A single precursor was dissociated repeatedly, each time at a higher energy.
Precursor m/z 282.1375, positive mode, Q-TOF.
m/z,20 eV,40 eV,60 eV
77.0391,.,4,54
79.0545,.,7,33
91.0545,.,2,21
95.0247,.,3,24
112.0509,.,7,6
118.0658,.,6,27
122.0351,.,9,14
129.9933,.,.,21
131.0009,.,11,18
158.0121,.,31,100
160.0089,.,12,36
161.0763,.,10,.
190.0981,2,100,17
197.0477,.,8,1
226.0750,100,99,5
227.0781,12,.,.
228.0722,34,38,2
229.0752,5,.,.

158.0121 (C5H5ClN3O+) becomes the base peak at high energy, while 226.0750 (C10H13ClN3O+) holds that role at low energy.
ADDUCT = [M+H]+
FORMULA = C14H20ClN3O
SMILES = C=C1CCN(c2cnn(C(C)(C)C)c(=O)c2Cl)CC1
